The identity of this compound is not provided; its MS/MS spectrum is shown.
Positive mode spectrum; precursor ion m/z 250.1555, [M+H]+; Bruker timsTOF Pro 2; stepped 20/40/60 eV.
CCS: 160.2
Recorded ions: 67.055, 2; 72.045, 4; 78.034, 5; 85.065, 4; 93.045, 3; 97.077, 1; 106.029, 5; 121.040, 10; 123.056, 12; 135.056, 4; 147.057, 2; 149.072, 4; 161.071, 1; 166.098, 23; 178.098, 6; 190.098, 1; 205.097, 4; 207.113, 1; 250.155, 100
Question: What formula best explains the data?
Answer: C13H19N3O2
Question: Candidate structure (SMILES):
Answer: CN(C)C(=O)c1ccc(NCC2CCCO2)nc1
Question: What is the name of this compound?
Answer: N,N-dimethyl-6-({[(2R)-oxolan-2-yl]methyl}amino)pyridine-3-carboxamide
